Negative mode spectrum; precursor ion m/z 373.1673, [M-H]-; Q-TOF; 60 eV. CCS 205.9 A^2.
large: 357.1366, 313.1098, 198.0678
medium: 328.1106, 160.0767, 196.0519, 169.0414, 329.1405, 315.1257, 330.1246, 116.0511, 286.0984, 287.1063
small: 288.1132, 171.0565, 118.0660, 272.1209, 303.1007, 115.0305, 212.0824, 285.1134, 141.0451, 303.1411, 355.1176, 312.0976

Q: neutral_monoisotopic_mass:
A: 374.1743
Q: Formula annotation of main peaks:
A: 357.1366 C21H17N4O2-; 313.1098 C19H13N4O-; 198.0678 C11H8N3O-
Q: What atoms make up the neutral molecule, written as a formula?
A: C22H22N4O2
Q: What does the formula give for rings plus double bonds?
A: 14
Q: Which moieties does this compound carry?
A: amide; aniline nitrogen; benzene ring; pyridine
Q: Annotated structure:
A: N(C(=O)c1ccc2c(c1)CCN2C(C)=O)c1ccc2nc(N(C)C)ccc2c1
